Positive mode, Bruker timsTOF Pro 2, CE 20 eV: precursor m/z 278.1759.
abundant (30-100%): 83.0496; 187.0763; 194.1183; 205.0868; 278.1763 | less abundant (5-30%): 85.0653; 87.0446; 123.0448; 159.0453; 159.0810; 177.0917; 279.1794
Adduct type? [M+H]+. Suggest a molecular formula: C16H23NO3. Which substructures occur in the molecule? amide; benzene ring. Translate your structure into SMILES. CC(C)CNC(=O)c1ccccc1OCC1CCCO1. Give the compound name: N-(2-methylpropyl)-2-[(oxolan-2-yl)methoxy]benzamide.
